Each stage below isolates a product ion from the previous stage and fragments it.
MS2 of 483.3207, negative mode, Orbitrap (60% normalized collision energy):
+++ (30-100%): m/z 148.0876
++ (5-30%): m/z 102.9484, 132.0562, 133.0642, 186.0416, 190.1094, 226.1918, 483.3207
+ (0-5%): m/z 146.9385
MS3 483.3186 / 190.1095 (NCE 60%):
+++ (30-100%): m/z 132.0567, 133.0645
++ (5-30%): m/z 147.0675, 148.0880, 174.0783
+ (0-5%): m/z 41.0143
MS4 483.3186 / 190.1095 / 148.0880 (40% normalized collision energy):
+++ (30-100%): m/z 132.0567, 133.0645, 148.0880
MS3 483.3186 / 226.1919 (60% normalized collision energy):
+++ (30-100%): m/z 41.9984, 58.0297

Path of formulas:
C25H39N8O2-, minus C16H27N3O2 gives C9H12N5-, minus CH2N2 gives C8H10N3-
C25H39N8O2-, minus C13H15N5O gives C12H24N3O-
1. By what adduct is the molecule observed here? [M-H]-
2. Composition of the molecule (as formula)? C25H40N8O2
3. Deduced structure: CC(=O)NC1CC(NC(C)(C)C)CCC1N1CCC(Nc2ncnc3cc(C(C)(C)C)nn23)C1=O
